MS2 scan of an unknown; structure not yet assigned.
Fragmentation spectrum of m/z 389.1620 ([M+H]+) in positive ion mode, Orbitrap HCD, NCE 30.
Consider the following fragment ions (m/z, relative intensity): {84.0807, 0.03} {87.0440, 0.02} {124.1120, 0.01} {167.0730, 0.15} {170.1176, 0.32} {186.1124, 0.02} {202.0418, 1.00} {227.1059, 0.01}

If [M+H]+ is correct, the neutral compound is 389.1620 - 1.0073 = 388.1547 Da.
5 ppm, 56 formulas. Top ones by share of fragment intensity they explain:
C19H21FN4O4 +0.1 ppm, 100%
C20H25N2O4P -1.2 ppm, 100%
C21H25ClN2O3 -1.7 ppm, 100%
C13H22FN8O3P +2.8 ppm, 100%
C22H20N4O3 +3.0 ppm, 100%
Explained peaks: C21H25ClN2O3 ties C22H20N4O3. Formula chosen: C21H25ClN2O3 (-1.7 ppm, RDBE 10).
Major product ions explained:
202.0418 C12H9ClN+, loss of C9H17NO3
170.1176 C9H16NO2+, loss of C12H10ClNO
167.0730 C12H9N+, loss of C9H17ClNO3
Product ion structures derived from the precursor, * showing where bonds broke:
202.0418 *C(c1ccc(Cl)cc1)c1ccccn1
170.1176 *C1CCN(CCCC(=O)O)CC1
167.0730 *c1ccc(C(*)c2ccccn2)cc1
Taken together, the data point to Bepotastine (C21H25ClN2O3; O=C(O)CCCN1CCC(OC(c2ccc(Cl)cc2)c2ccccn2)CC1).
